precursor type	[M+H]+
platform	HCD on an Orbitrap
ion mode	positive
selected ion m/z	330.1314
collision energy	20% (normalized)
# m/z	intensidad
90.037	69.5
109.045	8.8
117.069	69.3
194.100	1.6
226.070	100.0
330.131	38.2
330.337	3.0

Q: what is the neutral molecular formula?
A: C19H20FNOS
Q: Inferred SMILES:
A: O=C(Cc1ccc(F)cc1)N1CCSC(c2ccccc2)CC1
